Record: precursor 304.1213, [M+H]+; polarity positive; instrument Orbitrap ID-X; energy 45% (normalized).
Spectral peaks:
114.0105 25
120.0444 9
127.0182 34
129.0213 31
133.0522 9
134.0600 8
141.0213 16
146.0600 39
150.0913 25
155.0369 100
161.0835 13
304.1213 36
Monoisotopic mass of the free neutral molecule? 303.1138. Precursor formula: C16H19ClN3O+. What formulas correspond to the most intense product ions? 155.0369 C7H8ClN2+; 146.0600 C9H8NO+; 129.0213 C5H6ClN2+. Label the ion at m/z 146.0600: C9H8NO+. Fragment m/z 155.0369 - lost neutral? C9H11NO. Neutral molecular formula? C16H18ClN3O. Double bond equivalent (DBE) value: 9. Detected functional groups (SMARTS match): methoxy, aniline nitrogen, benzene ring, pyridine, piperazine, aryl chloride. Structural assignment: COc1ccccc1N1CCN(c2ccncc2Cl)CC1.
